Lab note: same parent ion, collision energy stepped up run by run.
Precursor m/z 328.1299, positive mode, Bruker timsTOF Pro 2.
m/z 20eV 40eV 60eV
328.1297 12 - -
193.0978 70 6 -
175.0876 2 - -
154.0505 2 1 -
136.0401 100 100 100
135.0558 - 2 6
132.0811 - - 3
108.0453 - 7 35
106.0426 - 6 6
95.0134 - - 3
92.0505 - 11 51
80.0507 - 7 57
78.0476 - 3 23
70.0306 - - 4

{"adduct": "[M+H]+", "fragments": "193.0978 C10H13N2O2+; 136.0401 C7H6NO2+; 108.0453 C6H6NO+; 92.0505 C6H6N+; 80.0507 C5H6N+; 78.0476 C6H6+", "formula": "C17H17N3O4", "smiles": "c1c(C)[nH]cc(C(=O)N(Cc2ccc([N+](=O)[O-])cc2)C2CC2)c1=O"}
